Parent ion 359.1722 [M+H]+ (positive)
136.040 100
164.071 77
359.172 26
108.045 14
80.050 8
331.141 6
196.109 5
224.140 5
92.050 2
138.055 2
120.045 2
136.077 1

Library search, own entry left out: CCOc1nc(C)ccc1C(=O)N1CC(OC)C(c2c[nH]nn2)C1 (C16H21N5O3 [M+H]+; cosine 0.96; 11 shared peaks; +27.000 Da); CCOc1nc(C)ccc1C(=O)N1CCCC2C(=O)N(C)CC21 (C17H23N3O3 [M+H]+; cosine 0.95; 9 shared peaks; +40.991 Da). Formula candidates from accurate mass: C21H21F3N2 (-2.1 ppm), C18H22N4O4 (+2.3 ppm), C16H27FN4S2 (-3.3 ppm), C13H28FN2O6P (-5.5 ppm); 65 CHNOPSFCl formulas within 10 ppm. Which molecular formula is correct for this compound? C18H22N4O4. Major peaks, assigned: 331.141 C16H19N4O4+, 164.071 C9H10NO2+, 136.040 C7H6NO2+, 108.045 C6H6NO+, 80.050 C5H6N+. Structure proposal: c1(C)nnc(C23COCC2CN(C(=O)c2ccc(C)nc2OCC)C3)o1. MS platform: Bruker timsTOF Pro 2. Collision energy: stepped 20/40/60 eV. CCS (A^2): 185.8.
